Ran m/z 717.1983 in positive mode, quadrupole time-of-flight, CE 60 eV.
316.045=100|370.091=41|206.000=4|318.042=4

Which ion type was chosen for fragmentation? [2M+Na]+
Identify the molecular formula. C17H18ClN3O3
